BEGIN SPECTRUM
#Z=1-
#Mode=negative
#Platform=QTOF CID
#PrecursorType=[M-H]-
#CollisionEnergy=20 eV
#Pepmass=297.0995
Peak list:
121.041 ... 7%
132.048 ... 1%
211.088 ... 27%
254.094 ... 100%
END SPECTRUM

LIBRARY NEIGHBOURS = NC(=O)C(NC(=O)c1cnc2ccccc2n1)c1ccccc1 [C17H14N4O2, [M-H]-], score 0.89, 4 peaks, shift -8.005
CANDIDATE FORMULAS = C15H14N4O3 (+0.6 ppm), C13H11FN8 (-7.7 ppm), C13H13F3N4O (+8.8 ppm), C15H19FO3S (+9.7 ppm); 38 CHNOPSFCl formulas within 10 ppm
FORMULA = C15H14N4O3
NEUTRAL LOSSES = CHNO (isocyanic acid) to 254.094
SMILES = NC(=O)c1cccc(C(=O)NC(C(N)=O)c2ccccc2)n1
